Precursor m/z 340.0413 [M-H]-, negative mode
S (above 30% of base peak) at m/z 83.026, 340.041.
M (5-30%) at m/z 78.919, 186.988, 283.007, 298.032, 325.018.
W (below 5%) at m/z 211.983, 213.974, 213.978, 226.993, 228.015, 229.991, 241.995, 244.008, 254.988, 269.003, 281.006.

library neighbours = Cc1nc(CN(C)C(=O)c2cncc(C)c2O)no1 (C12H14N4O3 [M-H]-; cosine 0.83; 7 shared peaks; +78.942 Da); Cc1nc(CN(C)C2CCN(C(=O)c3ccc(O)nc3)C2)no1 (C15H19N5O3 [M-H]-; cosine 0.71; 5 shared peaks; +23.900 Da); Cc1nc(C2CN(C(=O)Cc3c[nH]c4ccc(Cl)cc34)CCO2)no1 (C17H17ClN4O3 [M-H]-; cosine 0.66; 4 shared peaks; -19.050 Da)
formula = C12H16BrN5O2
smiles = Cc1nc(CN(C)C(=O)c2[nH]nc(C(C)C)c2Br)no1
instrument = Bruker timsTOF Pro 2
collision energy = stepped 20/40/60 eV
ccs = 174.1
